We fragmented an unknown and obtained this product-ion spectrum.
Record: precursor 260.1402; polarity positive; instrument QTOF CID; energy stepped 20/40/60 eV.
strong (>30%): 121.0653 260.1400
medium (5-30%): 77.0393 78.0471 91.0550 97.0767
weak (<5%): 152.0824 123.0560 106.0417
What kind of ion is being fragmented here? [M+H]+. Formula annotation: C14H17N3O2. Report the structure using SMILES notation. COc1ccc(CNC(=O)c2c(C)cnn2C)cc1.
